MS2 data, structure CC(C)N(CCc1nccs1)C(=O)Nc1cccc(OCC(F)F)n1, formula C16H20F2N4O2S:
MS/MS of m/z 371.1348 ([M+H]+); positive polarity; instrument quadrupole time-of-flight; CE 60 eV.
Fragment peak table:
#m/z,int [%]
65.020,2
66.034,4
72.081,11
80.037,5
91.029,53
93.021,15
94.029,32
100.022,75
102.017,4
108.032,19
110.041,5
112.022,11
119.024,100
136.027,25
137.035,29
139.030,2
158.042,32
181.041,18
201.048,39
CCS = 184.5
